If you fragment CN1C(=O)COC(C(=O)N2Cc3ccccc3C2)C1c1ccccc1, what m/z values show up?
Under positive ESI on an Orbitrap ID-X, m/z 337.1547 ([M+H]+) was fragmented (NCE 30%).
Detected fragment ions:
278.118:3|190.086:2|146.060:100|144.080:3|120.081:47|118.065:4|100.039:7|72.044:3
